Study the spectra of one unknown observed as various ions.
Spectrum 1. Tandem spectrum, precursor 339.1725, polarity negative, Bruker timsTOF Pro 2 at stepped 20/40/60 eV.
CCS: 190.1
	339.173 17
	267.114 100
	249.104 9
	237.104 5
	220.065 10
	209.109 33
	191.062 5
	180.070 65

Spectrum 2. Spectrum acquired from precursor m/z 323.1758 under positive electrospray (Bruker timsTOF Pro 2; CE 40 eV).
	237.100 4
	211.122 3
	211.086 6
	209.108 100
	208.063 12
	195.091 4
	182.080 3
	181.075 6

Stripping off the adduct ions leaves 340.1798 from 339.1725 as [M-H]-, 340.1791 from 323.1758 as [M+H-H2O]+.
{"formula": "C20H24N2O3", "fragments": "from the [M+H-H2O]+ precursor, 211.086 C13H11N2O+, 209.108 C14H13N2+, 208.063 C13H8N2O+, 195.091 C13H11N2+, 181.075 C12H9N2+", "smiles": "CCn1c2ccccc2c2cc(NC(=O)C(O)C(C)(O)CC)ccc21"}
